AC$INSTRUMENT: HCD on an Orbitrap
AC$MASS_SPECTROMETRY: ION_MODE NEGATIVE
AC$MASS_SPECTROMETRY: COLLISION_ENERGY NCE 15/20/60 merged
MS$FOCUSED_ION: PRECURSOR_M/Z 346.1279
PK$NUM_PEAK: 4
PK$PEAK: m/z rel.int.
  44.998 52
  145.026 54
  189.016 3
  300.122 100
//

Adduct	[M+HCOO]-
Formula	C15H18F3NO2
Fragments	300.122 C15H17F3NO2-; 145.026 C7H4F3-
Smiles	CC1(CNC(=O)c2cccc(C(F)(F)F)c2)CCOCC1
